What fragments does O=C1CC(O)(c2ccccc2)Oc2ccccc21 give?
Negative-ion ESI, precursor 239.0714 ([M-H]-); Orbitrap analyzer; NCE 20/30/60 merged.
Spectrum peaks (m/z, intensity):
{"peaks": {"93.034": 24, "117.034": 4, "119.050": 100, "133.029": 4, "145.029": 2, "239.071": 47}}
